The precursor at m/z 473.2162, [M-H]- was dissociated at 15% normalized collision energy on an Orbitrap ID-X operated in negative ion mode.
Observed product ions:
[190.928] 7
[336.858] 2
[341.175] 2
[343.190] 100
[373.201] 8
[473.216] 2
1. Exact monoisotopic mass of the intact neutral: 474.2254
2. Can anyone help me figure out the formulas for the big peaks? 373.201 C22H29O5-, 343.190 C21H27O4-
3. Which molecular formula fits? C26H34O8
4. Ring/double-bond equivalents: 10
5. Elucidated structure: CC1CC2C(C(O)CC3(C)C2CCC3(O)C(=O)COC(=O)CCC(=O)O)C2(C)C=CC(=O)C=C12
6. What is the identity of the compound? Methylprednisolone hemisuccinate
